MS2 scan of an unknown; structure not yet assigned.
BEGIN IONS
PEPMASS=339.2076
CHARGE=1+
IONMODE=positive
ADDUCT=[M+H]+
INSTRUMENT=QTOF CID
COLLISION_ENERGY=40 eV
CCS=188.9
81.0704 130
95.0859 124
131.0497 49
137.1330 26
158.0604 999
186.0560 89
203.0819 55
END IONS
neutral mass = 338.1994
precursor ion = C21H27N2O2+
fragments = 203.0819 C11H11N2O2+; 186.0560 C11H8NO2+; 158.0604 C10H8NO+; 95.0859 C7H11+; 81.0704 C6H9+
formula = C21H26N2O2
rdbe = 10
groups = amide; benzene ring; pyridine
smiles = O=C(Cc1cc2ccccc2c(=O)[nH]1)NC1CCCCC12CCCC2
